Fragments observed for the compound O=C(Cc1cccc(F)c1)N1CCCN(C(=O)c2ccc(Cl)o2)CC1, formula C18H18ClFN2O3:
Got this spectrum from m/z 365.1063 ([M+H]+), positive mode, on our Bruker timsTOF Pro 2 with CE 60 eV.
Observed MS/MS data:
128.9743 1.00
109.0452 0.58
83.0296 0.07
158.0007 0.05
72.9843 0.05
186.0325 0.04
172.0164 0.03
CCS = 170.0
